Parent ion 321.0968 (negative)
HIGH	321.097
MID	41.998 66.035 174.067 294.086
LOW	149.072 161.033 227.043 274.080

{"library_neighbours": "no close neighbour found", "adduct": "[M-H]-", "candidate_formulas": "C15H13F3N4O (-0.2 ppm), C11H18F4O6 (+0.4 ppm), C11H19ClN4O5 (-1.0 ppm); 33 CHNOPSFCl formulas within 5 ppm", "formula": "C15H13F3N4O", "smiles": "n1cc(C(F)(F)F)ccc1N1Cc2nc(C3CC3)[nH]c(=O)c2C1", "instrument": "Orbitrap ID-X", "collision_energy": "NCE 20/45/60 merged"}
